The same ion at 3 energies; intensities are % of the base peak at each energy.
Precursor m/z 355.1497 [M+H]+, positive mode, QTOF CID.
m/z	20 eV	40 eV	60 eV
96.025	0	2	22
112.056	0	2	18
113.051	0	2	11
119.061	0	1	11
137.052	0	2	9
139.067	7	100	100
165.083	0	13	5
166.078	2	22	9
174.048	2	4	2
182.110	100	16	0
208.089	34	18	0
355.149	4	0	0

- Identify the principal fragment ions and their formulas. 208.089 C10H11FN3O+, 113.051 C5H6FN2+, 96.025 C5H3FN+
- What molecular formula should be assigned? C15H17F3N6O
- Report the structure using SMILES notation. C1CN(c2ncccc2F)CCN1C(=O)Nc1cnn(CC(F)F)c1
